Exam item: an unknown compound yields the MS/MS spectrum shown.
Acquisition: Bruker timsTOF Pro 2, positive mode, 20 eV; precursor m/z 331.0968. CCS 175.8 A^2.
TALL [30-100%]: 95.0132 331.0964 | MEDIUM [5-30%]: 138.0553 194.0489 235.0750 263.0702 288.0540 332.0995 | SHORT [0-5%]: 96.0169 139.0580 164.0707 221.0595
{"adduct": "[M+H]+", "formula": "C16H15ClN4O2", "smiles": "Cc1c(Cl)cnc(N2CCN(C(=O)c3ccco3)CC2)c1C#N"}
